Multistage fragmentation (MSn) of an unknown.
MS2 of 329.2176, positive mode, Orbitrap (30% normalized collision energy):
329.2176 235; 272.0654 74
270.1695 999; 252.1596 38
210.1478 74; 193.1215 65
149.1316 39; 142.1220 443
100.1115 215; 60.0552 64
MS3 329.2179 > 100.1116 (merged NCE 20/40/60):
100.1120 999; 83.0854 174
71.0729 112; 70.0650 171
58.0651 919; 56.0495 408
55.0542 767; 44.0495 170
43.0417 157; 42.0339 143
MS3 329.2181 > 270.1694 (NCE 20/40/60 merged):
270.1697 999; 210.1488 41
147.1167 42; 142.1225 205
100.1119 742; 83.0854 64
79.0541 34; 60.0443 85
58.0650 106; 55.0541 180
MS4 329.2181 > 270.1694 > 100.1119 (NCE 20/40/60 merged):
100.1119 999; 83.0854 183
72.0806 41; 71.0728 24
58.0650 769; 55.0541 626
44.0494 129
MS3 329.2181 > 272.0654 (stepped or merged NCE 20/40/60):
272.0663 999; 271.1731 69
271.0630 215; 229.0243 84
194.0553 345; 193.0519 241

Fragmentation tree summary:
C15H29N4O4+ -(C9H15N3O4)-> C6H14N+
C15H29N4O4+ -(CH5N3)-> C14H24NO4+ -(C8H10O4)-> C6H14N+
C15H29N4O4+ -(C2H19N)-> C13H10N3O4+
What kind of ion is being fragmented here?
[M+H]+
What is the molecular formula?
C15H28N4O4
Ontology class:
Carboxylic acids and derivatives / Amino acids, peptides, and analogues
Record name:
Peramivir
Inferred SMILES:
CCC(CC)C(NC(C)=O)C1C(N=C(N)N)CC(C(=O)O)C1O
